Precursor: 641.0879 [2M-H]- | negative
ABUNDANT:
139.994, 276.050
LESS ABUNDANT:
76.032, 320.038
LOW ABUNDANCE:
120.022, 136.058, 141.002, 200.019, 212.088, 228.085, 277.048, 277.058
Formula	C15H12FNO4S
Fragments	276.050 C14H11FNO2S-; 139.994 C6H4O2S-; 76.032 C6H4-
Name	4-[(6-fluoro-2,3-dihydro-1H-indol-1-yl)sulfonyl]benzoic acid
Smiles	O=C(O)c1ccc(S(=O)(=O)N2CCc3ccc(F)cc32)cc1
Instrument	Bruker timsTOF Pro 2
Collision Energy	60 eV
Ccs	223.1
